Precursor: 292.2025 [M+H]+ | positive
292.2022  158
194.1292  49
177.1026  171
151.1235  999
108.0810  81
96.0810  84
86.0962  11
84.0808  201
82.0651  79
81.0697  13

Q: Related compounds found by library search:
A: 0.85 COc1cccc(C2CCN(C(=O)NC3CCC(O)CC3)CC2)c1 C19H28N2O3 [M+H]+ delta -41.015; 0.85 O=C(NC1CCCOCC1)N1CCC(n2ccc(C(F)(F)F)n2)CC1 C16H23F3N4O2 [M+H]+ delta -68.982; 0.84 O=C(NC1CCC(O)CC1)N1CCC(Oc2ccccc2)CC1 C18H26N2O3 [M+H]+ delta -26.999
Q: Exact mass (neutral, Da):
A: 291.1947
Q: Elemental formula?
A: C16H25N3O2
Q: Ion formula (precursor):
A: C16H26N3O2+
Q: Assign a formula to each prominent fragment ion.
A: 177.1026 C10H13N2O+; 151.1235 C9H15N2+; 108.0810 C7H10N+; 96.0810 C6H10N+; 84.0808 C5H10N+
Q: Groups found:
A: alcohol; urea; piperidine
Q: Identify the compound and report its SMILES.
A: O=C(NC1CCC(O)CC1)N1CCC(n2cccc2)CC1
Q: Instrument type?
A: Bruker timsTOF Pro 2
Q: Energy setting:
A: 20 eV
Q: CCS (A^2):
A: 175.3
